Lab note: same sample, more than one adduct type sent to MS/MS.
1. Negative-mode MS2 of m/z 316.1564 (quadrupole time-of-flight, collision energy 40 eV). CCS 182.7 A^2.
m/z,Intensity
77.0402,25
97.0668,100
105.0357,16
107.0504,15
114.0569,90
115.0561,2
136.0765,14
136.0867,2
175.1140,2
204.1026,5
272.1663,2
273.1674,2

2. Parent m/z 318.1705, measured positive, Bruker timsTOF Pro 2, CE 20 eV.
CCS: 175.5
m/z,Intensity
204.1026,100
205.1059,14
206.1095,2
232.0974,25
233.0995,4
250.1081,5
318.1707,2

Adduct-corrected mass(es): 317.1637 from 316.1564 as [M-H]-, 317.1632 from 318.1705 as [M+H]+.
Formula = C18H23NO4
Fragments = from the [M-H]- precursor, 114.0569 C5H8NO2-, 107.0504 C7H7O-, 105.0357 C7H5O-, 97.0668 C6H9O-, 77.0402 C6H5-
Smiles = O=C(O)C1CCN(C(=O)C(OC2CCCC2)c2ccccc2)C1
